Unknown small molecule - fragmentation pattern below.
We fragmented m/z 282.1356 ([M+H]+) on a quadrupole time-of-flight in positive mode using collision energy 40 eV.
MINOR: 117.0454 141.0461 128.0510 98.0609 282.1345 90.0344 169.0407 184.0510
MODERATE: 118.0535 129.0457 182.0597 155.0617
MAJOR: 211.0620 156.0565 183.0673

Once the [M+H]+ adduct is accounted for, M = 282.1356 - 1.0073 = 281.1283 Da.
Note: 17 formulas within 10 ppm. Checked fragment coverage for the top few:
C15H15N5O +2.4 ppm, 100%
C14H19NO5 +7.1 ppm, 56%
C12H21F2NO2S +7.9 ppm, 56%
A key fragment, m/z 141.0461, matches C9H5N2+ derived from C15H15N5O and has no counterpart in C14H19NO5.
Of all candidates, C15H15N5O explains the product ions best (+2.4 ppm, RDBE 11).
Fragment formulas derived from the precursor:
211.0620 C11H7N4O+, loss of pyrrolidine (C4H9N)
183.0673 C10H7N4+, loss of C5H9NO
156.0565 C9H6N3+, loss of C6H10N2O
141.0461 C9H5N2+, loss of C6H11N3O
128.0510 C9H6N+, loss of C6H10N4O
Annotation: N#Cc1cnn(-c2ccc(C(=O)N3CCCC3)cc2)c1N, C15H15N5O
